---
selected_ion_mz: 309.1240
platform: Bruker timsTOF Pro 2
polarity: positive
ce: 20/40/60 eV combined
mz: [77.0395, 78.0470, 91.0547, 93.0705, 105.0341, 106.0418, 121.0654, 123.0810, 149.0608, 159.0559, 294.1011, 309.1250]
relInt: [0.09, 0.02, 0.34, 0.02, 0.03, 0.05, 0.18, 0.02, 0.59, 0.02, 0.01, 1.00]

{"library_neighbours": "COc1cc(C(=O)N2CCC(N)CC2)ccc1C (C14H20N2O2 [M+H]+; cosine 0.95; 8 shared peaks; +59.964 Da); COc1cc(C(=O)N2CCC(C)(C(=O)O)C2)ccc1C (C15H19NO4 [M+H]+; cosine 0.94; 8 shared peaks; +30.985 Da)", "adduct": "[M+H]+", "neutral_mass": "308.1161", "formula": "C18H16N2O3", "fragments": "149.0608 C9H9O2+; 121.0654 C8H9O+; 106.0418 C7H6O+; 91.0547 C7H7+; 77.0395 C6H5+", "smiles": "COc1cc(C(=O)Nc2ccc(-c3cnco3)cc2)ccc1C"}
